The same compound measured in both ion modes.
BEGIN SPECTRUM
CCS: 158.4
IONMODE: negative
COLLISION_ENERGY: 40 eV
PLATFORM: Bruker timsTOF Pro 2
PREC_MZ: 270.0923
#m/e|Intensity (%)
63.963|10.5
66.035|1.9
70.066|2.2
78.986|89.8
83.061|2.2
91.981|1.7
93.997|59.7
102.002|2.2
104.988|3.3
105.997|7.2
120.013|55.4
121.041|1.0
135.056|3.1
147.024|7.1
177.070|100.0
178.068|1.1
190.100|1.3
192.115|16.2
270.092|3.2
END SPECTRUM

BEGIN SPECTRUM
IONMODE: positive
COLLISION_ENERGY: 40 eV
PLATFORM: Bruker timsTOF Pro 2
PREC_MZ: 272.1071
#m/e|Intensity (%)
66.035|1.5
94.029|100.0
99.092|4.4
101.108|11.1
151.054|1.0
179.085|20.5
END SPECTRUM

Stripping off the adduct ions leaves 271.0996 from 270.0923 as [M-H]-; 271.0998 from 272.1071 as [M+H]+.
{"formula": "C11H17N3O3S", "fragments": "from the [M+H]+ precursor, 179.085 C6H15N2O2S+; 101.108 C5H13N2+; 99.092 C5H11N2+; 94.029 C5H4NO+", "smiles": "CS(=O)(=O)N1CCCN(C(=O)c2cc[nH]c2)CC1"}
